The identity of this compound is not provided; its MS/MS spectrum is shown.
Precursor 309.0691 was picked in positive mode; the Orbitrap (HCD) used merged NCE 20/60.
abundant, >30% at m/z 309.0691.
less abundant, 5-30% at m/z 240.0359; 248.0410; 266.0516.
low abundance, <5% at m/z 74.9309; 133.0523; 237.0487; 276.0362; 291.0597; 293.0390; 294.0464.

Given [M+H]+, one obtains M = 309.0691 - 1.0073 = 308.0618 Da.
Formula: C17H12N2O2S, -0.4 ppm, RDBE 13 (one of 35 candidates at 5 ppm).
Taking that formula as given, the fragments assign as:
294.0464 C16H10N2O2S+, loss of a methyl radical (CH3)
276.0362 C16H8N2OS+, loss of CH5O
266.0516 C15H10N2OS+, loss of C2H3O
248.0410 C15H8N2S+, loss of C2H5O2
Parts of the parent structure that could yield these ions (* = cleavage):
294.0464 *Oc1cccc(-c2cc(-c3cccs3)c(C#N)c(=O)[nH]2)c1
276.0362 *c1cccc(-c2cc(-c3cccs3)c(C#N)c(=O)[nH]2)c1
Structure: COc1cccc(-c2cc(-c3cccs3)c(C#N)c(=O)[nH]2)c1 (C17H12N2O2S).
